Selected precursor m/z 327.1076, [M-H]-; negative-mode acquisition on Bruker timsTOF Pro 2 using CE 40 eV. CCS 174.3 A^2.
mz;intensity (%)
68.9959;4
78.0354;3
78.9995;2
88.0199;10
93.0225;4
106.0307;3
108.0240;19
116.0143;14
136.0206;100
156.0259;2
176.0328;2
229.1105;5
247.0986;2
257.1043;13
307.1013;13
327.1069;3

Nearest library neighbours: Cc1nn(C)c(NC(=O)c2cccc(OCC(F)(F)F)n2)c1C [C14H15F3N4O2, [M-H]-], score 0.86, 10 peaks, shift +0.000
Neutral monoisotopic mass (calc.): 328.1147
What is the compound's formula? C14H15F3N4O2
Identify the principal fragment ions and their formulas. 257.1043 C13H13N4O2-, 136.0206 C7H3FNO-, 116.0143 C7H2NO-
What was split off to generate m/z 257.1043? CHF3
Structure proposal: CCCn1nccc1NC(=O)c1cccc(OCC(F)(F)F)n1
Identify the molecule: N-(1-propyl-1H-pyrazol-5-yl)-6-(2,2,2-trifluoroethoxy)pyridine-2-carboxamide
